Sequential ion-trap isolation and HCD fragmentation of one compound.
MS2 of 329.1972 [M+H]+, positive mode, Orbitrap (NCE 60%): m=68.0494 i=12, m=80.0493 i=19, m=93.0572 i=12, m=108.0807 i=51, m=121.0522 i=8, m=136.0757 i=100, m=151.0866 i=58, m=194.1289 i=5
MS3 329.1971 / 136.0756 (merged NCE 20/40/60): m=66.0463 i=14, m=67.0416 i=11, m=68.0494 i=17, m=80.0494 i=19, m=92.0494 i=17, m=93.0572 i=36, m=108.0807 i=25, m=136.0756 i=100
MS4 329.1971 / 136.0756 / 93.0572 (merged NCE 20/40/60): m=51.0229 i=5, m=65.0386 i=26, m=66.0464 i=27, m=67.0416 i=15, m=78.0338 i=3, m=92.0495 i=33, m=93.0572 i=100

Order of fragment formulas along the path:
C18H25N4O2+, minus C10H15N3O gives C8H10NO+, minus C2H3O gives C6H7N+
Composition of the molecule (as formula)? C18H24N4O2. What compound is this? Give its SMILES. COc1ccnc(N2CCN(C(=O)c3cc[nH]c3C(C)C)CC2)c1.
